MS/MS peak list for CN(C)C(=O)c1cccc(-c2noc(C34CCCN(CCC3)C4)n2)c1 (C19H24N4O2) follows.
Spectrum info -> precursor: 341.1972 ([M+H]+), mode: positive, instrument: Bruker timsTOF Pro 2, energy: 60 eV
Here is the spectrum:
mz,intensity,formula
70.066,4,C4H8N+
79.055,6,C6H7+
80.050,4,C5H6N+
81.070,4,C6H9+
82.065,9,C5H8N+
83.073,5,C5H9N+
94.066,4,C6H8N+
95.086,5,C7H11+
96.081,49,C6H10N+
110.097,16,C7H12N+
120.081,4,C8H10N+
122.097,5,C8H12N+
124.112,100,C8H14N+
202.097,4,C11H12N3O+
CCS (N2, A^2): 199.1
